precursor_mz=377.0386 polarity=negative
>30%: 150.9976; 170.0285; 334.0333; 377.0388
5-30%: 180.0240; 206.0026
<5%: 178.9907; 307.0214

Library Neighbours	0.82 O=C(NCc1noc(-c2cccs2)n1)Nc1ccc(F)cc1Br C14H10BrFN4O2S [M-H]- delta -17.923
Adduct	[M-H]-
Neutral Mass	378.0456
Formula	C15H14N4O4S2
Fragments	206.0026 C8H4N3O2S-, 180.0240 C7H6N3OS-, 170.0285 C7H8NO2S-, 150.9976 C6H3N2OS-
Smiles	CS(=O)(=O)c1cccc(NC(=O)NCc2noc(-c3cccs3)n2)c1
Instrument	Bruker timsTOF Pro 2
Collision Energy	20 eV
Ccs	190.9
